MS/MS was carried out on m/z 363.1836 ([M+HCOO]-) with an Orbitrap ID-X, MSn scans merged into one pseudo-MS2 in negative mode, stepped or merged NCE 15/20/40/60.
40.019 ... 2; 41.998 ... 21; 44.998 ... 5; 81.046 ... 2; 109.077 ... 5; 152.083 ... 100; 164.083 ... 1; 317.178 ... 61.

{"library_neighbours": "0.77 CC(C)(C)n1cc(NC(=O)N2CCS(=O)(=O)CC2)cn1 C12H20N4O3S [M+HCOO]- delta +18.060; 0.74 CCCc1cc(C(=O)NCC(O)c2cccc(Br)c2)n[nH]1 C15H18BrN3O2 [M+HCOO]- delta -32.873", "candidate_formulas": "C17H23FN4O (-0.6 ppm), C16H27FO5 (+3.6 ppm), C14H24F2N4O2 (-4.2 ppm); 10 CHNOPSFCl formulas within 5 ppm", "formula": "C17H23FN4O", "fragments": "317.178 C17H22FN4O-, 152.083 C7H10N3O-, 109.077 C6H9N2-, 41.998 CNO-", "neutral_losses": "CH2O2 (formic acid from the adduct) to 317.178", "diagnostic_ions": "41.998 = cyanate", "smiles": "CCCc1cc(C(=O)NCC(c2cccc(F)c2)N(C)C)n[nH]1", "name": "N-[2-(dimethylamino)-2-(3-fluorophenyl)ethyl]-3-propyl-1H-pyrazole-5-carboxamide"}
